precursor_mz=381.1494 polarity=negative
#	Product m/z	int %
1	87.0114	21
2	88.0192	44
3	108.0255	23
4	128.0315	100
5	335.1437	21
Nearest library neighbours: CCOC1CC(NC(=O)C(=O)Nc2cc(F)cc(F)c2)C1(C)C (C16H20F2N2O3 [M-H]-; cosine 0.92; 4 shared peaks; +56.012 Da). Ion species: [M+HCOO]-. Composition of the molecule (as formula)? C15H18F2N6O. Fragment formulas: 128.0315 C6H4F2N-; 108.0255 C6H3FN-; 88.0192 C6H2N-. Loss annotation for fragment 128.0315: C10H15N5O3. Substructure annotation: urea; benzene ring; pyrimidine; aryl fluoride. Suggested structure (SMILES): CN(C)c1ncc(NC(=O)Nc2cc(F)cc(F)c2)c(N(C)C)n1. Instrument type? Orbitrap ID-X, MSn scans merged into one pseudo-MS2. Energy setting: merged NCE 15/20/40/60.
